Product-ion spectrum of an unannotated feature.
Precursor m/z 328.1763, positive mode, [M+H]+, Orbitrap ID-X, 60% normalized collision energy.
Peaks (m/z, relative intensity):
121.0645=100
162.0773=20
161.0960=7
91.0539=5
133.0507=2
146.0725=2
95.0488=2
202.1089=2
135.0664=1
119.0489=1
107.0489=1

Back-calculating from [M+H]+, 328.1763 - 1.0073 yields a neutral mass of 327.1690 Da.
A 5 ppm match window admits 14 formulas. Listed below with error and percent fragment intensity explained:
C17H29NOS2 -0.1 ppm, 82%
C12H22ClN9 +1.1 ppm, 26%
C17H21N5O2 -1.5 ppm, 100%
C16H25NO6 +2.6 ppm, 82%
C11H27Cl2N7 -4.5 ppm, 6%
Checked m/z 162.0773 again - fits C7H8N5+ under C17H21N5O2, nothing fits under C16H25NO6.
Looks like C17H21N5O2 is the answer: fragments fit, -1.5 ppm, RDBE 10.
Annotated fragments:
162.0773 C7H8N5+, loss of C10H14O2
161.0960 C11H13O+, loss of C6H9N5O
121.0645 C8H9O+, loss of C9H13N5O; methoxybenzyl
91.0539 C7H7+, loss of C10H15N5O2; benzyl/tropylium
Fragment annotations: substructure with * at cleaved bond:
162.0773 *CNc1ncnc2c1ncn2C
161.0960 *CC(*)(C)Cc1ccc(OC)cc1
121.0645 *Cc1ccc(OC)cc1
91.0539 *Cc1ccc(*)cc1
We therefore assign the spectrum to COc1ccc(CC(C)(O)CNc2ncnc3c2ncn3C)cc1, a compound of formula C17H21N5O2.
